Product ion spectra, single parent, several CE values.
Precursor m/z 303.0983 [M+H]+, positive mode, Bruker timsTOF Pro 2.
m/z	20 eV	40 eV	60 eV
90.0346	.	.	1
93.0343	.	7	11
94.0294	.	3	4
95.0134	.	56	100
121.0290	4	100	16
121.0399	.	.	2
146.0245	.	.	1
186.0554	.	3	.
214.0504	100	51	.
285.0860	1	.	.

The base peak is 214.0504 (C12H8NO3+) when the collision energy is low and 95.0134 (C5H3O2+) when it is high.
formula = C15H14N2O5
smiles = N(C(=O)c1ccco1)c1ccc(C(=O)NCCC(=O)O)cc1
